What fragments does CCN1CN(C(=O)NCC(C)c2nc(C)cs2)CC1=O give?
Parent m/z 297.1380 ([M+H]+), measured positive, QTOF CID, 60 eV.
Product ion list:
140.054:100[C7H10NS+] 126.038:81[C6H8NS+] 127.045:47[C6H9NS+] 112.022:37[C5H6NS+] 73.011:24 100.022:11[C4H6NS+] 68.050:8[C4H6N+] 72.003:6 128.033:5 142.049:4 70.995:4 99.014:4[C4H5NS+] 107.073:3 183.059:3[C8H11N2OS+] 129.041:2
CCS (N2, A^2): 172.2
